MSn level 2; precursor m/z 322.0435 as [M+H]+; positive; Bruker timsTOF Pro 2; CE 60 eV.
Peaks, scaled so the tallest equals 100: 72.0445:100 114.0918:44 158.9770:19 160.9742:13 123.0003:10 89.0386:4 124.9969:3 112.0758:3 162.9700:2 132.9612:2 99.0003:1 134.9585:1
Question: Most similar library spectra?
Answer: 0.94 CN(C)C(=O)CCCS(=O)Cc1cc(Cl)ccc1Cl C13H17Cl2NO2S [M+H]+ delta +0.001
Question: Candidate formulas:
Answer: C14H6F3N3O3 (+0.3 ppm), C10H12ClN3O7 (-0.5 ppm), C13H17Cl2NO2S (+1.6 ppm), C10H8N7O4P (-4.1 ppm), C12H3F4N7 (-7.4 ppm); 85 CHNOPSFCl formulas within 10 ppm
Question: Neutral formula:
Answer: C13H17Cl2NO2S
Question: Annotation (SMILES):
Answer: CN(C)C(=O)CCCS(=O)Cc1ccc(Cl)c(Cl)c1
